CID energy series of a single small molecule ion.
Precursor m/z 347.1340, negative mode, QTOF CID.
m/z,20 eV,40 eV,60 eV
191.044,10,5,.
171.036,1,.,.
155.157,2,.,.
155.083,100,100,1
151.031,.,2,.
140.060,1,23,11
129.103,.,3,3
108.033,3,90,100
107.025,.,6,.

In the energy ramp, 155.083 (C7H11N2O2-) starts as the base peak and 108.033 (C5H4N2O-) ends as it.
Question: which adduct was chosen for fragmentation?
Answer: [M-H]-
Question: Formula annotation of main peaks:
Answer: 191.044 C7H6F3N2O-, 155.083 C7H11N2O2-, 140.060 C6H8N2O2-, 108.033 C5H4N2O-
Question: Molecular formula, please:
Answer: C14H19F3N4O3
Question: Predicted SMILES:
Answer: c1(OCC(F)(F)F)ccc(NC(=O)NC(C)C(=O)NCCC)cn1
Question: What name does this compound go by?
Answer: N-propyl-2-({[6-(2,2,2-trifluoroethoxy)pyridin-3-yl]carbamoyl}amino)propanamide
